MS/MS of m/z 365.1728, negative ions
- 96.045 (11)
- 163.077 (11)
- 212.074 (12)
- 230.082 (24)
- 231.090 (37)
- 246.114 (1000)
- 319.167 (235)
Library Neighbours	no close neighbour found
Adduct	[M+HCOO]-
Neutral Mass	320.1736
Candidate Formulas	C17H24N2O4 (+3.1 ppm), C12H25ClN6O2 (+5.8 ppm), C12H22F2N6O2 (-8.2 ppm), C14H25F5O2 (-9.0 ppm), C16H27F2O2P (+9.1 ppm); 28 CHNOPSFCl formulas within 10 ppm
Formula	C17H24N2O4
Precursor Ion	C18H25N2O6-
Fragments	319.167 C17H23N2O4-; 246.114 C14H16NO3-
Neutral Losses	CH2O2 (formic acid from the adduct) to 319.167
Smiles	c1(C(=O)N2CCCC(O)(CC(=O)NC)C2)ccc(C)c(OC)c1
Instrument	Bruker timsTOF Pro 2
Collision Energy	stepped 20/40/60 eV
Ccs	183.5
